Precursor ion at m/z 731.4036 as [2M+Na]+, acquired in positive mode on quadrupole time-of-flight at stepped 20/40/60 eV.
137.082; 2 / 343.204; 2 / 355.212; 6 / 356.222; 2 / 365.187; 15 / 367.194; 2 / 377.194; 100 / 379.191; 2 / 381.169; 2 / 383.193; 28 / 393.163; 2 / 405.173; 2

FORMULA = C20H26N4O2
PRECURSOR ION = C40H52N8NaO4+
FRAGMENTS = 377.194 C20H26N4NaO2+
SMILES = CCc1nn(C)c(CC)c1CC(=O)N1Cc2ccccc2CC1C(N)=O
